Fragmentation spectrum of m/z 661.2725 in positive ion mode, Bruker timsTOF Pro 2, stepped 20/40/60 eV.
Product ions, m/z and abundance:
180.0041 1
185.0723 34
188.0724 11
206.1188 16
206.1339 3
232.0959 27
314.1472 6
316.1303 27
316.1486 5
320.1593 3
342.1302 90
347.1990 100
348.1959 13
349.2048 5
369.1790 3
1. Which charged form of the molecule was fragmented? [2M+Na]+
2. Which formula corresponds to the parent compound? C17H21NO5
3. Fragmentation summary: 342.1302 C17H21NNaO5+, 232.0959 C13H14NO3+, 206.1188 C12H16NO2+, 188.0724 C11H10NO2+
4. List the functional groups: carboxylic acid; amide; benzene ring; pyrrolidine
5. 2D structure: O=C(O)C1CCCN1C(=O)c1cccc(OCC2CCCO2)c1
6. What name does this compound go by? 1-{3-[(oxolan-2-yl)methoxy]benzoyl}pyrrolidine-2-carboxylic acid
